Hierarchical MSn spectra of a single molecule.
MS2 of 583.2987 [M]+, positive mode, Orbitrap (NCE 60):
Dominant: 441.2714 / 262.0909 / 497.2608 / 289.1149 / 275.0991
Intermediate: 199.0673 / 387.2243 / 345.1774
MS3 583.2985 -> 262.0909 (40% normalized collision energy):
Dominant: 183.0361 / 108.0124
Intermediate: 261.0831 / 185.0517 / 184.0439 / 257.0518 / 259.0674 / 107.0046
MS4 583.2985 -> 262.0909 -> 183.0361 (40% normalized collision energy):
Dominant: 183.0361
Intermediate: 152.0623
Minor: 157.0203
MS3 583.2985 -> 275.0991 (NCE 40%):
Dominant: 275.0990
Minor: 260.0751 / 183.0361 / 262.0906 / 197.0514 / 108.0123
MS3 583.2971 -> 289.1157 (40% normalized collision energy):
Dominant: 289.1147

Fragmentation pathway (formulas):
C37H44O4P+ -(C19H29O4)-> C18H15P+ -(C6H7)-> C12H8P+
C37H44O4P+ -(C18H28O4)-> C19H16P+
C37H44O4P+ -(C17H26O4)-> C20H18P+
Q: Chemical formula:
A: C37H44O4P+
Q: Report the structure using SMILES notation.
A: COC1=C(OC)C(=O)C(CCCCCCCCCC[P+](c2ccccc2)(c2ccccc2)c2ccccc2)=C(C)C1=O
Q: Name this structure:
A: mitoquinone
